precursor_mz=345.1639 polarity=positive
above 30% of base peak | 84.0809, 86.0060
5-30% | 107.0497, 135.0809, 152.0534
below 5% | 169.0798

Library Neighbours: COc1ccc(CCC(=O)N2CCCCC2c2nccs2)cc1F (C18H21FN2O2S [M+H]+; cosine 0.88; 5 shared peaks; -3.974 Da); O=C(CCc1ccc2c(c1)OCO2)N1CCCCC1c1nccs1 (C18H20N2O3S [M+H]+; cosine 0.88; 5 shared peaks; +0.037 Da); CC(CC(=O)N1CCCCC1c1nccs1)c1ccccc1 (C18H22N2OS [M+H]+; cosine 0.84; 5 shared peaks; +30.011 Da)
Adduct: [M+H]+
Formula: C19H24N2O2S
Smiles: CCOc1ccc(CCC(=O)N2CCCCC2c2nccs2)cc1
Instrument: Bruker timsTOF Pro 2
Collision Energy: 40 eV
Ccs: 175.6
